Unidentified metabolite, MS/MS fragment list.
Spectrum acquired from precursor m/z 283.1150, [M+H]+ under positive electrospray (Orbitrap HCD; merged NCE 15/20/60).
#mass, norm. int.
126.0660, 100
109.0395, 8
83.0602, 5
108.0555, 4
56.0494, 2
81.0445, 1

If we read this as [M+H]+, the neutral should be 283.1150 - 1.0073 = 282.1077 Da.
5 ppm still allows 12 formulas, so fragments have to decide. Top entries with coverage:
C10H14N6O4 +0.3 ppm, 100%
C8H16F2N6OS +1.0 ppm, 100%
C10H20ClFN4S -1.4 ppm, 13%
C11H10N10 -4.5 ppm, 10%
Tie-break: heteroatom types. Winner C10H14N6O4 (+0.3 ppm, RDBE 7); runner-up C8H16F2N6OS needs more element kinds.
Assigned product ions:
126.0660 C5H8N3O+, loss of C5H7N3O3
109.0395 C5H5N2O+, loss of C5H10N4O3
108.0555 C5H6N3+, loss of C5H9N3O4
83.0602 C4H7N2+, loss of C6H8N4O4
Fragment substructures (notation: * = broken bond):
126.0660 *n1cc(C)c(N)nc1=O
109.0395 *c1nc(=O)n(*)cc1C
In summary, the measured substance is Cc1cn(C2OC(CO)C(N=[N+]=[N-])C2O)c(=O)nc1N, of composition C10H14N6O4.
